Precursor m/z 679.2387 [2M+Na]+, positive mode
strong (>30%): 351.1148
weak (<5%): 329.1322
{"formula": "C18H20N2O2S", "rdbe": "10", "instrument": "Bruker timsTOF Pro 2", "collision_energy": "20/40/60 eV combined", "ccs": "252.7"}
